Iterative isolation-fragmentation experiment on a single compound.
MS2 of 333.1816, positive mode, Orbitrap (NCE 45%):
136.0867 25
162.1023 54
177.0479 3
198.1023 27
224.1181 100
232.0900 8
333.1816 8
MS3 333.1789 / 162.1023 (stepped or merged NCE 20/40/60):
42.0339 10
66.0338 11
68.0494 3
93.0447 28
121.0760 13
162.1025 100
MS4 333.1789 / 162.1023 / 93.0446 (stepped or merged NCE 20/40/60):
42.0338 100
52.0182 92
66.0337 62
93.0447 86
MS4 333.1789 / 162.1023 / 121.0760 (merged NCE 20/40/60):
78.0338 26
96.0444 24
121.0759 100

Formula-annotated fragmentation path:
C19H21N6+, minus C10H9N3 gives C9H12N3+, minus C4H7N gives C5H5N2+
C19H21N6+, minus C10H9N3 gives C9H12N3+, minus C2H3N gives C7H9N2+
ADDUCT	[M+H]+
FORMULA	C19H20N6
SMILES	Cc1nccc(N2CCN(c3cc(-c4ccccc4)ncn3)CC2)n1
